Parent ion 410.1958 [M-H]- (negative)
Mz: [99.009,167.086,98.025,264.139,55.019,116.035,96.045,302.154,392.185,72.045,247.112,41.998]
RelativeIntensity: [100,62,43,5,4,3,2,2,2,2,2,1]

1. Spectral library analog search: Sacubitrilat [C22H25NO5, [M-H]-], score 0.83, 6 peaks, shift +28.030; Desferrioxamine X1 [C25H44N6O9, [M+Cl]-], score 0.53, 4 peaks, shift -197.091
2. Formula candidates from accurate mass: C19H38ClNO2S2 (-0.4 ppm), C15H28F3N7OS (+0.6 ppm), C28H29NS (+2.4 ppm), C16H30F5NO5 (-3.3 ppm), C24H29NO5 (-3.6 ppm); 40 CHNOPSFCl formulas within 5 ppm
3. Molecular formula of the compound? C24H29NO5
4. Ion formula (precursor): C24H28NO5-
5. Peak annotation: 264.139 C18H18NO-, 167.086 C13H11-, 116.035 C4H6NO3-, 99.009 C4H3O3-, 98.025 C4H4NO2-, 55.019 C3H3O-
6. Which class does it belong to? Benzenoids > Benzene and substituted derivatives > Biphenyls and derivatives
7. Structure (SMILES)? CCOC(=O)C(C)CC(Cc1ccc(-c2ccccc2)cc1)NC(=O)CCC(=O)O
8. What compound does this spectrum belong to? Sacubitril
9. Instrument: Orbitrap ID-X
10. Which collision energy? 30% (normalized)
